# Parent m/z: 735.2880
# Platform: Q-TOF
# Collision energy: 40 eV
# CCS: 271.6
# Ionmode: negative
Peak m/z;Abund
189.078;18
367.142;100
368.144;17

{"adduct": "[2M-H]-", "formula": "C19H20N4O4", "fragments": "189.078 C9H9N4O-", "groups": "carboxylic acid, amide, methoxy, benzene ring, pyrazole, pyrimidine", "name": "3-({2,7-dimethylpyrazolo[1,5-a]pyrimidin-6-yl}formamido)-3-(3-methoxyphenyl)propanoic acid", "smiles": "COc1cccc(C(CC(=O)O)NC(=O)c2cnc3cc(C)nn3c2C)c1"}
